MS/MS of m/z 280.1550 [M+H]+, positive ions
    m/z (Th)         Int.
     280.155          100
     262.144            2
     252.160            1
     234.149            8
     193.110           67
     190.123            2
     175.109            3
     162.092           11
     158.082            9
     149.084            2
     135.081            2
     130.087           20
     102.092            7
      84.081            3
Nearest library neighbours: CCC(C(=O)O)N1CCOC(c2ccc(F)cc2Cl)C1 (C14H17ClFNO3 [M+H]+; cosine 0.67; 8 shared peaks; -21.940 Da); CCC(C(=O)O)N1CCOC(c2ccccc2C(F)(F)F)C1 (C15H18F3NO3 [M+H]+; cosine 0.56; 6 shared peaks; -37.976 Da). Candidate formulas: C8H18F5N5 (-1.8 ppm), C15H21NO4 (+2.4 ppm), C13H26FNS2 (-4.8 ppm), C13H18FN5O (-6.5 ppm), C15H22ClN3 (-9.0 ppm); 14 CHNOPSFCl formulas within 10 ppm. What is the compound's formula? C15H21NO4. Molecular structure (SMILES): c1cc(OC)cc(C2CN(C(CC)C(=O)O)CCO2)c1. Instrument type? Bruker timsTOF Pro 2. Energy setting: 20 eV. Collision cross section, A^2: 170.1.
